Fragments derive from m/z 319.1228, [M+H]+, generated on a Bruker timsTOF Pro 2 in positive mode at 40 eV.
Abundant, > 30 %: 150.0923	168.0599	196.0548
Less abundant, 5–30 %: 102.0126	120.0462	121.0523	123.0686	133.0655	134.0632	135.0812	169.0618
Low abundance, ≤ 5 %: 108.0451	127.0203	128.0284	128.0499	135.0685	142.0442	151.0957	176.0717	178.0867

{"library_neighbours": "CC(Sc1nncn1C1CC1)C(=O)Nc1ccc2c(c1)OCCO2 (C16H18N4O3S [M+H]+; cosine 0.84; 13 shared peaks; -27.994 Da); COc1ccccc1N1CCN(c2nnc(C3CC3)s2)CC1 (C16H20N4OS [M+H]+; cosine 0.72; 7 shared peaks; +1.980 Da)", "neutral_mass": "318.1150", "candidate_formulas": "C15H18N4O2S (+1.5 ppm), C10H13F3N8O (-2.9 ppm), C10H19ClN8S (+4.2 ppm), C9H18ClF3N6O (-8.6 ppm); 60 CHNOPSFCl formulas within 10 ppm", "formula": "C15H18N4O2S", "fragments": "196.0548 C8H10N3OS+, 168.0599 C7H10N3S+, 150.0923 C9H12NO+, 133.0655 C9H9O+, 102.0126 C2H4N3S+", "smiles": "COc1ccccc1NC(=O)C(C)Sc1nncn1C1CC1"}
